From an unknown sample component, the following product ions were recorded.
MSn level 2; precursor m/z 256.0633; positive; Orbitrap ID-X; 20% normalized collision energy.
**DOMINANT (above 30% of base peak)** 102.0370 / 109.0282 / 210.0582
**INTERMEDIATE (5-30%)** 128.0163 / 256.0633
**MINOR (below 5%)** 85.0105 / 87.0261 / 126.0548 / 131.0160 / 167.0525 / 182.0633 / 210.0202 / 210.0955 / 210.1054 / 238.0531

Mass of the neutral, [M+H]+ basis: 256.0633 - 1.0073 = 255.0560 Da
Candidate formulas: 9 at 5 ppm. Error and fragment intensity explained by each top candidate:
C9H15F2NOS2 -1.1 ppm, 19%
C6H14ClN5O2S +1.4 ppm, 22%
C11H13NO4S -2.0 ppm, 99%
C9H7F2N5O2 -3.0 ppm, 79%
C10H11FN3O2P -5.0 ppm, 38%
In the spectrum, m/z 102.0370 is attributed to C4H8NS+ from C11H13NO4S, which C9H7F2N5O2 cannot reproduce.
The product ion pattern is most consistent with C11H13NO4S (mass error -2.0 ppm, RDBE 6).
Reading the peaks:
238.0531 C11H12NO3S+, loss of water (H2O)
210.0582 C10H12NO2S+, loss of formic acid (or H2O + CO) (CH2O2)
128.0163 C5H6NOS+, loss of C6H8O3
109.0282 C6H5O2+, loss of C5H9NO2S
102.0370 C4H8NS+, loss of C7H6O4
Interpreted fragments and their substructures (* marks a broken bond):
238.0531 *C(=O)C1(NC(=O)c2occc2C)CCSC1
210.0582 *C1(NC(=O)c2occc2C)CCSC1
109.0282 *C(=O)c1occc1C
102.0370 *NC1(*)CCSC1
So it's Cc1ccoc1C(=O)NC1(C(=O)O)CCSC1, which fits C11H13NO4S.
